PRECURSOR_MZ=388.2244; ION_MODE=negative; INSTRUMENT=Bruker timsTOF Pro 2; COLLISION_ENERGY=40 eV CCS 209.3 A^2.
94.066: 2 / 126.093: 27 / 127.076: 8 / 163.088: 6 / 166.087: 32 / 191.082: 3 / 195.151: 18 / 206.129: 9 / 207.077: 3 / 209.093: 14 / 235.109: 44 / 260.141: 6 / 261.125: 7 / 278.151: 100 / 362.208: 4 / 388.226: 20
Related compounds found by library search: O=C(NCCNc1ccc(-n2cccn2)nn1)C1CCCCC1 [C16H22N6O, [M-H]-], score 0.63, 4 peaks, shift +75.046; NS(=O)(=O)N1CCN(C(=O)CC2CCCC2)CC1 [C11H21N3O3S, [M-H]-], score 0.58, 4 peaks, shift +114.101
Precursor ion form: [M-H]-
So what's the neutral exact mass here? 389.2315
Candidate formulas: C21H31N3O4 (+0.6 ppm), C20H36ClNO4 (-4.1 ppm), C12H30F3N9S (+5.1 ppm), C18H35N3O4S (-8.1 ppm); 41 CHNOPSFCl formulas within 10 ppm
Formula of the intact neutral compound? C21H31N3O4
Annotate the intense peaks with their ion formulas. 278.151 C14H20N3O3-; 261.125 C14H17N2O3-; 235.109 C12H15N2O3-; 209.093 C10H13N2O3-; 206.129 C11H16N3O-; 195.151 C11H19N2O-; 166.087 C9H12NO2-; 126.093 C7H12NO-
In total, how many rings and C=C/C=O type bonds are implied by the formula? 8
Putative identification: ethyl 5-[4-(2-cyclopentylacetyl)piperazine-1-carbonyl]-2,4-dimethyl-1H-pyrrole-3-carboxylate
Which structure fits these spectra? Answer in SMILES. CCOC(=O)c1c(C)[nH]c(C(=O)N2CCN(C(=O)CC3CCCC3)CC2)c1C
